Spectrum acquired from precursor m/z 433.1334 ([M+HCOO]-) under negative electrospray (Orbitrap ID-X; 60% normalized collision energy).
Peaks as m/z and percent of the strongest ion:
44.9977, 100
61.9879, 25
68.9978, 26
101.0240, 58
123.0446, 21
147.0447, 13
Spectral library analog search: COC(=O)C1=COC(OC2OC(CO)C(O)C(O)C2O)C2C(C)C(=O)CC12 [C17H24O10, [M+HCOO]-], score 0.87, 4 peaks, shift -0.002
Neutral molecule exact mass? 388.1369
Give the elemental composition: C17H24O10
Biosynthetic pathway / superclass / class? Terpenoids; Monoterpenoids; Iridoids monoterpenoids
Structure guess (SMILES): O(C1OC(CO)C(O)C(O)C1O)C1OC=C(C(=O)OC)C2CC=C(CO)C12
Compound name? Geniposide
